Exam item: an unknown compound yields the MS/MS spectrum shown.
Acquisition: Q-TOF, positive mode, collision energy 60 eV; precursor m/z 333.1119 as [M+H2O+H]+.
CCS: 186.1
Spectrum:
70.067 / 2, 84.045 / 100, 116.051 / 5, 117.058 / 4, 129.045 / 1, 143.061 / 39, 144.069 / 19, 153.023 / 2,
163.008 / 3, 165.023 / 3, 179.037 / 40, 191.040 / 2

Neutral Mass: 314.0936
Precursor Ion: C13H21N2O6S+
Fragments: 84.045 C4H6NO+
Formula: C13H18N2O5S
Rdbe: 6
Groups: lactam; methoxy; sulfonamide; benzene ring
Smiles: COCCN1CN(S(=O)(=O)c2ccc(OC)cc2)CC1=O
Name: 1-(4-methoxybenzenesulfonyl)-3-(2-methoxyethyl)imidazolidin-4-one
